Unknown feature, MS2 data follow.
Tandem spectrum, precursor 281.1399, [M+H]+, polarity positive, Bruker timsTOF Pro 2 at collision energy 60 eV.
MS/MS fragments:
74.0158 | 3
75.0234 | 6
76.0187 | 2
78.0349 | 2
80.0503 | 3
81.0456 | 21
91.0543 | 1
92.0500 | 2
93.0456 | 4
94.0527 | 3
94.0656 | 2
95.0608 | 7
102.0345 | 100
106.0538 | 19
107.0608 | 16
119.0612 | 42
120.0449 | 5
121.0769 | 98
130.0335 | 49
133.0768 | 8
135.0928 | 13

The [M+H]+ assignment implies a neutral mass of 281.1399 - 1.0073 = 280.1326 Da.
Taking C16H16N4O from the 20 candidates at 10 ppm (+0.8 ppm error, RDBE 11).
How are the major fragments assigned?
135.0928 C8H11N2+, loss of C8H6N2O
121.0769 C7H9N2+, loss of C9H8N2O
119.0612 C7H7N2+, loss of C9H10N2O
107.0608 C6H7N2+, loss of C10H10N2O
106.0538 C6H6N2+, loss of C10H11N2O
102.0345 C7H4N+, loss of C9H13N3O
81.0456 C4H5N2+, loss of C12H12N2O
Give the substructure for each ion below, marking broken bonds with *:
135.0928 *CC1CCn2ccnc2C1
121.0769 *C1CCn2ccnc2C1
119.0612 *C1CCn2ccnc2C1
107.0608 *CCn1ccnc1C*
Record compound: 3-cyano-N-({5H,6H,7H,8H-imidazo[1,2-a]pyridin-7-yl}methyl)benzamide [C16H16N4O] N#Cc1cccc(C(=O)NCC2CCn3ccnc3C2)c1
